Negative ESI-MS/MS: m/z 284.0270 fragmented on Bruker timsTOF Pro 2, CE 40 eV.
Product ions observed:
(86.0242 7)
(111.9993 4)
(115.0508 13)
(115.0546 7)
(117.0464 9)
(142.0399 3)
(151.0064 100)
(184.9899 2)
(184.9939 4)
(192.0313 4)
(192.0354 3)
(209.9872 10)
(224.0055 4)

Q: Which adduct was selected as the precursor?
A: [M-H]-
Q: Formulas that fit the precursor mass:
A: C11H12ClN3O2S (+1.4 ppm), C7H13FN3O4PS (-2.0 ppm), C14H5F2N3O2 (-2.5 ppm), C10HF2N9 (+6.9 ppm); 45 CHNOPSFCl formulas within 10 ppm
Q: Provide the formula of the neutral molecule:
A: C11H12ClN3O2S
Q: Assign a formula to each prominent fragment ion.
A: 224.0055 C9H7ClN3S-, 209.9872 C8H5ClN3S-
Q: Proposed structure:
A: OCC(O)CNc1nnc(-c2ccccc2Cl)s1
